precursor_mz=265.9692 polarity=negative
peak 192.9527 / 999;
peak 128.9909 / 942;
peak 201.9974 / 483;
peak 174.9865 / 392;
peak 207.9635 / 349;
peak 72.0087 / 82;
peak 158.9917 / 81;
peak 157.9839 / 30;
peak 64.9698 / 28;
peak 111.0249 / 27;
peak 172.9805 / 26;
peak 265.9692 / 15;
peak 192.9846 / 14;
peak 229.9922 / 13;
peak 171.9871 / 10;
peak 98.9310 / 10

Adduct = [M-H]-
Candidate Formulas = C5H9F3NO2PS2 (+0.1 ppm), C7H7FNO5PS (-0.7 ppm), C8H7ClFNO4S (-1.3 ppm), C9ClF2N5O (+2.0 ppm), C9H2F5NOS (-4.7 ppm); 17 CHNOPSFCl formulas within 5 ppm
Formula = C8H7ClFNO4S
Smiles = O=C(O)CNS(=O)(=O)c1ccc(F)cc1Cl
Instrument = Orbitrap ID-X
Collision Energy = 30% (normalized)
